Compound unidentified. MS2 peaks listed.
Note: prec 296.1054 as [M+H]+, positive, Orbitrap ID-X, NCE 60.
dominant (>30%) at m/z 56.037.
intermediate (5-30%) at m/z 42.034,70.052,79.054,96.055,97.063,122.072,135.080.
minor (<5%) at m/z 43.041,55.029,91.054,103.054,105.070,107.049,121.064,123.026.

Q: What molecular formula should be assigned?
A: C13H17N3O3S
Q: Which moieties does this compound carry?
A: methoxy; sulfonamide; benzene ring; pyrazole
Q: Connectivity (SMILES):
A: COc1cc(C)c(S(=O)(=O)Nc2cn[nH]c2C)cc1C
